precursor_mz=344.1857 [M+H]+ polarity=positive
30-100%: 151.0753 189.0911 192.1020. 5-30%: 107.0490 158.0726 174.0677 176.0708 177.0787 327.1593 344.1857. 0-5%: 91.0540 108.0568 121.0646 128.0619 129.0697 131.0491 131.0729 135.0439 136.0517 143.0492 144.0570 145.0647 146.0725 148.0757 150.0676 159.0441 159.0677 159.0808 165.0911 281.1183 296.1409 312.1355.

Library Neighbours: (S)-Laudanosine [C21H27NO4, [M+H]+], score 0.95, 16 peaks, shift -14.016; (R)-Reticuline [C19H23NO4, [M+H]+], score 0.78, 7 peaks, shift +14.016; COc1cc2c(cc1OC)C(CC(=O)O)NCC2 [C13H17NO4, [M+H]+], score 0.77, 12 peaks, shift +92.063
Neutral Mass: 343.1784
Formula: C20H25NO4
Fragments: 192.1020 C11H14NO2+, 189.0911 C12H13O2+, 151.0753 C9H11O2+
Groups: methoxy; secondary amine; benzene ring
Smiles: COc1ccc(CC2NCCc3cc(OC)c(OC)cc32)cc1OC
Name: Tetrahydropapaverine
Instrument: Orbitrap ID-X
Collision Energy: merged NCE 20/30/60
